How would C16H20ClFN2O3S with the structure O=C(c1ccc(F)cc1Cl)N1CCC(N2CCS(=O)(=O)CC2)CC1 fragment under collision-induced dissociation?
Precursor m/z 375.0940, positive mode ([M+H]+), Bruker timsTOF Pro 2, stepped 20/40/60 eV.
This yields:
128.991 14 C6H3ClF+
156.986 100
186.012 2 C8H6ClFNO+
240.059 20 C12H12ClFNO+
375.094 31 C16H21ClFN2O3S+
CCS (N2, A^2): 178.5
